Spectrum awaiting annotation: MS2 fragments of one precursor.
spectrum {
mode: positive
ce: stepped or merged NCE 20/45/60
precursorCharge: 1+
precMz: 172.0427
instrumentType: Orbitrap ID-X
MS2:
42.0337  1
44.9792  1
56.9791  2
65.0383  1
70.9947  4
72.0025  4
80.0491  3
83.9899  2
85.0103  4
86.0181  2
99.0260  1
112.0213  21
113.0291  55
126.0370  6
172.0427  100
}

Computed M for [M+H]+: 172.0427 - 1.0073 = 171.0354
The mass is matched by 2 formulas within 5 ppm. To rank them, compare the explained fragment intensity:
C7H9NO2S +0.1 ppm, 100%
C5H3F2N5 -1.3 ppm, 2%
Under C7H9NO2S, m/z 113.0291 reads as C5H7NS+; under C5H3F2N5 it has no valid formula.
Preferred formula C7H9NO2S -- +0.1 ppm, RDBE 4, strongest fragment support.
Key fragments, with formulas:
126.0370 C6H8NS+, loss of formic acid (or H2O + CO) (CH2O2)
113.0291 C5H7NS+, loss of C2H3O2
112.0213 C5H6NS+, loss of acetic acid (C2H4O2)
Annotation: Cc1ncsc1CCC(=O)O, C7H9NO2S
